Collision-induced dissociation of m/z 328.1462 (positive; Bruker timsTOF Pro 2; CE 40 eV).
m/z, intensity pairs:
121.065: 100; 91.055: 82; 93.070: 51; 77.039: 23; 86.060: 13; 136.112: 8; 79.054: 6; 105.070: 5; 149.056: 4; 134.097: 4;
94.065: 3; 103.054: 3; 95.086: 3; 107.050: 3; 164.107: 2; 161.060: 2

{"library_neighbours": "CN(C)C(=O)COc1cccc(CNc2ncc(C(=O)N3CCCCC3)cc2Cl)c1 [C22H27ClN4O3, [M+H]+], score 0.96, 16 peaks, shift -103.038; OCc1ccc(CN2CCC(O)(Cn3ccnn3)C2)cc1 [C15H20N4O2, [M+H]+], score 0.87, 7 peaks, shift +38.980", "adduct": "[M+H]+", "candidate_formulas": "C18H18FN3O2 (+1.9 ppm), C13H18F5N3O (+5.9 ppm), C14H27Cl2NO3 (+6.5 ppm), C13H24F2NO4P (-6.7 ppm), C11H23FN3O5P (+9.1 ppm); 42 CHNOPSFCl formulas within 10 ppm", "formula": "C18H18FN3O2", "smiles": "CN(C)C(=O)COc1cccc(CNc2cccc(F)c2C#N)c1"}
